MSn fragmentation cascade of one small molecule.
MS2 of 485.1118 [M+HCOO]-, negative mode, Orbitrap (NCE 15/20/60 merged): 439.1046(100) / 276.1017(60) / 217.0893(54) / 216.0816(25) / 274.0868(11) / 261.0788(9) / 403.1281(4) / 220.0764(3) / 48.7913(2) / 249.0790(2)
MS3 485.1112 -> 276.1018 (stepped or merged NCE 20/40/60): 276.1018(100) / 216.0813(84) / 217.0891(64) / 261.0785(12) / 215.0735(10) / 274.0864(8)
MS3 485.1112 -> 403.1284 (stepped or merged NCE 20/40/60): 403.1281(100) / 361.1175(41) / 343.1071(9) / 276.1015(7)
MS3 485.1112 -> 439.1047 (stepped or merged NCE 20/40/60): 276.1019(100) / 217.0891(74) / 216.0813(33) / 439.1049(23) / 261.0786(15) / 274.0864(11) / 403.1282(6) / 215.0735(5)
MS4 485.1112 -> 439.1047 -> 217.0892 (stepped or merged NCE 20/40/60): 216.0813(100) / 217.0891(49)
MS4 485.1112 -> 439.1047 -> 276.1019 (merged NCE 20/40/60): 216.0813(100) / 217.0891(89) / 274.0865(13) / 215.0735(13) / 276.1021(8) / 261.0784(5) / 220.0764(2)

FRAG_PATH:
C24H22ClN2O7- -(CH3ClO2)-> C23H19N2O5-
C24H22ClN2O7- -(CH2O2)-> C23H20ClN2O5- -(C7H9ClNO5)-> C16H11N-
1. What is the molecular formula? C23H21ClN2O5
2. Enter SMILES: COC(=O)c1ccc(C2c3[nH]c4ccccc4c3CC(C(=O)OC)N2C(=O)CCl)cc1
3. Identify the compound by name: RSL3
